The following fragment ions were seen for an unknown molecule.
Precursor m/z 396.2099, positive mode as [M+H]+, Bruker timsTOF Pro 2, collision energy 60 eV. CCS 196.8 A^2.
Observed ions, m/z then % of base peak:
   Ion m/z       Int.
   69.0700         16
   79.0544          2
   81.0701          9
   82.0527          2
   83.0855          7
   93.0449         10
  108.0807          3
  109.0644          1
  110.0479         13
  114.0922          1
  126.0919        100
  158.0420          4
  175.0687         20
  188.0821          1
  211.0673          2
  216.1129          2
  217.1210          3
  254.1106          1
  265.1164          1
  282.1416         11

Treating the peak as [M+H]+ leaves a neutral of 396.2099 - 1.0073 = 395.2026 Da.
Of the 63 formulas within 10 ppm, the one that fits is C20H27F2N3O3 (+1.5 ppm, RDBE 8).
Diagnostic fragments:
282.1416 C14H18F2N3O+, loss of C6H10O2
175.0687 C7H9F2N2O+, loss of C13H19NO2
158.0420 C7H6F2NO+, loss of C13H22N2O2
126.0919 C7H12NO+, loss of C13H16F2N2O2
110.0479 C5H6N2O+, loss of C15H22F2NO2
93.0449 C5H5N2+, loss of C15H23F2NO3
83.0855 C6H11+, loss of C14H17F2N3O3
81.0701 C6H9+, loss of C14H19F2N3O3
69.0700 C5H9+, loss of C15H19F2N3O3
Q: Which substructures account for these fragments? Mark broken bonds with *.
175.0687 *Nc1cccc(OCC(F)F)n1
158.0420 *c1cccc(OCC(F)F)n1
110.0479 *Nc1cccc(O*)n1
93.0449 *Nc1cccc(*)n1
Solution: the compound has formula C20H27F2N3O3 and SMILES O=C(Nc1cccc(OCC(F)F)n1)C1CCC(NC(=O)C2CCCC2)CC1.
